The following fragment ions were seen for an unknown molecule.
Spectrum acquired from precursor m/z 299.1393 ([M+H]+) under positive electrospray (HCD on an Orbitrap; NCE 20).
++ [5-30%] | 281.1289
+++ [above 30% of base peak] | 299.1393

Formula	C17H18N2O3
Smiles	O=C(O)C1CCCCC1C(=O)Nc1cnc2ccccc2c1
